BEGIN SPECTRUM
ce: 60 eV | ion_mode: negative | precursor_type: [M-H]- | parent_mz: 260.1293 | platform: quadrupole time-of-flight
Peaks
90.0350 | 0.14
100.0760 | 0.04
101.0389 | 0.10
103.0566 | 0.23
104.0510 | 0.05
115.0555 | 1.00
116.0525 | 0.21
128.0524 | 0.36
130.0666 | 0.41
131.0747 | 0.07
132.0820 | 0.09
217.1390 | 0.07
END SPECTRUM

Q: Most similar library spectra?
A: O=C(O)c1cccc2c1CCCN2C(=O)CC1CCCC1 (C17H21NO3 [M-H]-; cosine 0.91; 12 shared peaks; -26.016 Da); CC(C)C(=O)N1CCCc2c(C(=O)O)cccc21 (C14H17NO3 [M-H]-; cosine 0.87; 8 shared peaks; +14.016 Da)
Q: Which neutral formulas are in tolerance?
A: C15H19NO3 (+0.3 ppm), C8H19N7OS (-2.3 ppm), C10H20ClN5O (+3.6 ppm), C13H18F3NO (+9.7 ppm); 10 CHNOPSFCl formulas within 10 ppm
Q: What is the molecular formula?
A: C15H19NO3
Q: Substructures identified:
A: carboxylic acid, amide, benzene ring
Q: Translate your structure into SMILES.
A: CCC(C)C(=O)N1CCCc2c(C(=O)O)cccc21
